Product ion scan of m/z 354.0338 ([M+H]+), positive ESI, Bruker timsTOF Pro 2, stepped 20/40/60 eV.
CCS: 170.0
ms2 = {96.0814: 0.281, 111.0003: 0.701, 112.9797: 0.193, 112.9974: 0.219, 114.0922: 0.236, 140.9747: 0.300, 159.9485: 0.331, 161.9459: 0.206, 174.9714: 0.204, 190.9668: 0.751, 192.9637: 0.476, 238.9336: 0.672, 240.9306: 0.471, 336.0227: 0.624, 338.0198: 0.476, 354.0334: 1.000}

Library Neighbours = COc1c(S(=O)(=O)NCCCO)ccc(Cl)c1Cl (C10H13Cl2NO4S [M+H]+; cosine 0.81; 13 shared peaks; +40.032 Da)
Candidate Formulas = C12H9ClFN7OS (+1.0 ppm), C11H9FN7O2PS (+1.5 ppm), C13H17Cl2NO4S (+2.8 ppm), C9H17Cl2NO9 (-4.3 ppm), C9H19Cl2FN3O2PS (-8.9 ppm); 134 CHNOPSFCl formulas within 10 ppm
Formula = C13H17Cl2NO4S
Fragments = 336.0227 C13H16Cl2NO3S+, 238.9336 C7H5Cl2O3S+, 111.0003 C6H4Cl+
Smiles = c1(Cl)c(S(=O)(=O)N2CC(C)C(CO)C2)ccc(OC)c1Cl
Name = [(3S,4S)-1-(2,3-dichloro-4-methoxybenzenesulfonyl)-4-methylpyrrolidin-3-yl]methanol
